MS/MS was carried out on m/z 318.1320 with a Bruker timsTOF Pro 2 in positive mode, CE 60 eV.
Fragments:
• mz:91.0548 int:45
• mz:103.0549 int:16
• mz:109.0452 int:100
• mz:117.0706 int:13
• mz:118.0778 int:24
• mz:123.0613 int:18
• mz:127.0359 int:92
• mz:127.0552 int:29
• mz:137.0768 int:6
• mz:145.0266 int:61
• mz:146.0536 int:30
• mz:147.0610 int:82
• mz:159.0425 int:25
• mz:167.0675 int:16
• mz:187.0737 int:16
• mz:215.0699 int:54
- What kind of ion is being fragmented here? [M+H]+
- Neutral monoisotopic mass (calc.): 317.1239
- Possible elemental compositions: C15H18F3NO3 (+2.7 ppm), C9H20FN3O8 (+4.0 ppm), C13H23N3O2S2 (+4.9 ppm); 46 CHNOPSFCl formulas within 10 ppm
- Provide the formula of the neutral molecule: C15H18F3NO3
- Main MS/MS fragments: 215.0699 C13H11O3+; 187.0737 C10H10F3+; 118.0778 C9H10+
- SMILES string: CN(CCC(=O)O)C(=O)c1ccc(C(C)(C)C(F)(F)F)cc1
